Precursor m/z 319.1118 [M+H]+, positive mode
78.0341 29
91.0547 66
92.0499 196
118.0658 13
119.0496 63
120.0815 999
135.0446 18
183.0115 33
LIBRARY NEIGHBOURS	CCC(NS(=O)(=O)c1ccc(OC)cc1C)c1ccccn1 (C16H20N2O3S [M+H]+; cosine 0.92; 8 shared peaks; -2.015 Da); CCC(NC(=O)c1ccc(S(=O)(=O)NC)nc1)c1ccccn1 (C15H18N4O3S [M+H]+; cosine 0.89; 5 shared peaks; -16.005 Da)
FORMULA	C16H18N2O3S
DIAGNOSTIC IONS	91.0547 = benzyl/tropylium
NAME	N-[(1R)-1-(pyridin-2-yl)propyl]-2,3-dihydro-1-benzofuran-7-sulfonamide
SMILES	CCC(NS(=O)(=O)c1cccc2c1OCC2)c1ccccn1
INSTRUMENT	Bruker timsTOF Pro 2
COLLISION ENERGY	40 eV
CCS	170.3
